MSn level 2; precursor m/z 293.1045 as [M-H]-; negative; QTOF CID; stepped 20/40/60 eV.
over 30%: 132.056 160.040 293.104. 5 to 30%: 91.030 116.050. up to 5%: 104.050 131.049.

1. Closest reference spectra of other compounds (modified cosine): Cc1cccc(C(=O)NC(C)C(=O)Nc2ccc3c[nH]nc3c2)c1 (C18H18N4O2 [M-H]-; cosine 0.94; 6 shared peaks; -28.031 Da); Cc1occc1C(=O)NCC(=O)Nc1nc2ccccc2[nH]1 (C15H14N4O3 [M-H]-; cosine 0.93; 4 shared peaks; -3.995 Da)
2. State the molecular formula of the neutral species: C16H14N4O2
3. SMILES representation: c1cccc(C(=O)NCC(=O)Nc2cccc3[nH]ncc23)c1
4. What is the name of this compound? N-(1H-indazol-4-yl)-2-(phenylformamido)acetamide
